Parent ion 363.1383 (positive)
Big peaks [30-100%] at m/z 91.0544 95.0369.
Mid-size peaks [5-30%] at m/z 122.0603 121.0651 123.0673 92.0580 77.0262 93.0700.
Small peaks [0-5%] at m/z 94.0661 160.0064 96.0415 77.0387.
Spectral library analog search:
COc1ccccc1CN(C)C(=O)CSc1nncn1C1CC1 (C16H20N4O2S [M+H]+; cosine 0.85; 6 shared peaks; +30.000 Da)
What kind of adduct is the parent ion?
[M+H]+
Neutral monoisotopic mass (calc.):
362.1300
Neutral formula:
C18H22N2O4S
Any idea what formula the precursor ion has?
C18H23N2O4S+
Proposed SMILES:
c1(CN(C2CC2)S(=O)(=O)c2ccc(OCC)nc2)ccccc1OC
Which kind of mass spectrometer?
Bruker timsTOF Pro 2
Collision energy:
60 eV
CCS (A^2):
178.1
